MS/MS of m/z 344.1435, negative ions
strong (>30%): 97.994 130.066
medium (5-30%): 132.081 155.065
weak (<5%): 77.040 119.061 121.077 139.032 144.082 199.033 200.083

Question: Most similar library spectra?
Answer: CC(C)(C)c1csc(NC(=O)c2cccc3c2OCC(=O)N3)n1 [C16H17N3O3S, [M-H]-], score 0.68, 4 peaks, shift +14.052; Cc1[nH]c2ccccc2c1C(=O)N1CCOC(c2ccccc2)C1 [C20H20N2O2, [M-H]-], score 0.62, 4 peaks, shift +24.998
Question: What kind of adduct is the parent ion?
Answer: [M-H]-
Question: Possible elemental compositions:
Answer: C18H23N3O2S (-0.9 ppm), C11H26ClFN5O2P (+3.2 ppm), C10H28ClN7S2 (-8.2 ppm); 59 CHNOPSFCl formulas within 10 ppm
Question: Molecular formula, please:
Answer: C18H23N3O2S
Question: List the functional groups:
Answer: urea; benzene ring; morpholine; thiazole
Question: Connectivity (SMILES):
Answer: CC(C)(C)c1cnc(NC(=O)N2CCOCC2c2ccccc2)s1
Question: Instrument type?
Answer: Bruker timsTOF Pro 2
Question: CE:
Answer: 60 eV
Question: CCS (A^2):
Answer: 192.7
